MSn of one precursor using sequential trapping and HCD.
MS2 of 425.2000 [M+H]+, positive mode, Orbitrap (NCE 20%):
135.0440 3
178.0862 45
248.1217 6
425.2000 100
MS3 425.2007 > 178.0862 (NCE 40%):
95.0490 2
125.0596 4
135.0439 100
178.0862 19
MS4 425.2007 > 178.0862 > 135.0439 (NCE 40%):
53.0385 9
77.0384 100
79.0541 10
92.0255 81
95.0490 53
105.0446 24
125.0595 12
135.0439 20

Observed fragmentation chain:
C23H29N4O2S+ -(C13H17N3S)-> C10H12NO2+ -(C2H5N)-> C8H7O2+
{"formula": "C23H28N4O2S", "smiles": "c1cc(OC)ccc1C(=O)NCCN1CCN(c2nc3c(C)c(C)ccc3s2)CC1"}
